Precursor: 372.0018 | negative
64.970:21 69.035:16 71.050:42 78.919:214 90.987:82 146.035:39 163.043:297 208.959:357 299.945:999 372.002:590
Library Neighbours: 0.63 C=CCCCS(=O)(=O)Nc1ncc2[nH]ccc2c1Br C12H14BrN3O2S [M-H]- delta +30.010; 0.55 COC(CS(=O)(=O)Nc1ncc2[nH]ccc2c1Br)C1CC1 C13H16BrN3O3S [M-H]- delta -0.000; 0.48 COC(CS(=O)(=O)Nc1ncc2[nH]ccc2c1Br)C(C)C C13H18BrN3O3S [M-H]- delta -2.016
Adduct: [M-H]-
Formula: C13H16BrN3O3S
Fragments: 299.945 C9H7BrN3O2S-, 163.043 C6H11O3S-, 90.987 C2H3O2S-, 78.919 Br-, 71.050 C4H7O-
Groups: sulfonamide, pyridine, aryl bromide
Smiles: O=S(=O)(CCOCC1CC1)Nc1ncc2[nH]ccc2c1Br
Name: N-{4-bromo-1H-pyrrolo[2,3-c]pyridin-5-yl}-2-(cyclopropylmethoxy)ethane-1-sulfonamide
Instrument: Bruker timsTOF Pro 2
Collision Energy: stepped 20/40/60 eV
Ccs: 173.2
